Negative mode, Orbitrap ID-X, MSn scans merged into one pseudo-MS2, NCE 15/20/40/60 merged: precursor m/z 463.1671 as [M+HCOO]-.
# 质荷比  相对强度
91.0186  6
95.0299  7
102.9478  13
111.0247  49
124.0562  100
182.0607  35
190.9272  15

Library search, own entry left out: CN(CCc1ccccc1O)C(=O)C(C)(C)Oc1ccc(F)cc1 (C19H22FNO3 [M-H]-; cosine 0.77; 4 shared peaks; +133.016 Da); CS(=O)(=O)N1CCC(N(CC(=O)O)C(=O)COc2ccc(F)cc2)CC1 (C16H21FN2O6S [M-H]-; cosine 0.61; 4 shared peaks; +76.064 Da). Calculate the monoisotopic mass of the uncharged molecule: 418.1693. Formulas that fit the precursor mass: C25H23FN2O3 (-0.9 ppm), C14H32Cl2N6O2S (+1.1 ppm), C20H24ClFN6O (+1.2 ppm), C18H29ClFN4O2P (-2.8 ppm); 79 CHNOPSFCl formulas within 5 ppm. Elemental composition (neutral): C25H23FN2O3. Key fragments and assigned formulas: 182.0607 C12H8NO-, 124.0562 C7H7FN-, 111.0247 C6H4FO-, 95.0299 C6H4F-, 91.0186 C6H3O-. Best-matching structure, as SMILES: COc1ccc(C(c2c[nH]c3ccccc23)N(C)C(=O)COc2ccc(F)cc2)cc1.
